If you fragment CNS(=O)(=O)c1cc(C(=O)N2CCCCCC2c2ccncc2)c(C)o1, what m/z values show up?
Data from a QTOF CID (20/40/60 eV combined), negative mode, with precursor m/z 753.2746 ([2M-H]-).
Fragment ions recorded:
dominant (>30%)	376.134 [C18H22N3O4S-]
intermediate (5-30%)	93.997 [CH4NO2S-]
minor (<5%)	241.135 [C15H17N2O-]
CCS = 258.1
